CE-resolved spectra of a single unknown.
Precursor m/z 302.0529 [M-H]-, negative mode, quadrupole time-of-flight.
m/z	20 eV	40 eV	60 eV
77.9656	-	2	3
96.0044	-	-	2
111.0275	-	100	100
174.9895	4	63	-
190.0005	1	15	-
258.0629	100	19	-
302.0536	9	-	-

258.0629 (C11H16NO2S2-) dominates at low energy and 111.0275 (C6H7S-) at high energy.
Q: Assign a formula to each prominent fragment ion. 258.0629 C11H16NO2S2-; 190.0005 C6H8NO2S2-; 174.9895 C6H7O2S2-; 111.0275 C6H7S-. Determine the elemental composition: C12H17NO4S2. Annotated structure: CCc1ccc(S(=O)(=O)N2CC(C)C(C(=O)O)C2)s1.
